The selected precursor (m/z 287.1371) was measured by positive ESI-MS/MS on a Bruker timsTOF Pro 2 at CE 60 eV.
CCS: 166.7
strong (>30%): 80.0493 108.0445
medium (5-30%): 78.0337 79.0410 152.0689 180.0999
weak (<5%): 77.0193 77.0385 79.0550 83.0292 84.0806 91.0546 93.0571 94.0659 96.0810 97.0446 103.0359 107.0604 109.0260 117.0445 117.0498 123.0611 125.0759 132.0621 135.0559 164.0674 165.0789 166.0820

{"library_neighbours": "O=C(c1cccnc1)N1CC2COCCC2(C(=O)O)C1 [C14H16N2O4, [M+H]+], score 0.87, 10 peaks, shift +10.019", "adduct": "[M+H]+", "candidate_formulas": "C9H15FN8O2 (-1.3 ppm), C14H17F3N2O (+1.8 ppm), C11H21F3N2OS (-9.9 ppm); 29 CHNOPSFCl formulas within 10 ppm", "formula": "C14H17F3N2O", "fragments": "152.0689 C6H9F3N+; 108.0445 C6H6NO+; 80.0493 C5H6N+; 79.0410 C5H5N+; 78.0337 C5H4N+", "diagnostic_ions": "84.0806 = tetrahydropyridinium (piperidine type)", "groups": "amide; pyridine; piperidine; trifluoromethyl", "smiles": "CC1(C)CN(C(=O)c2cccnc2)CCC1C(F)(F)F"}
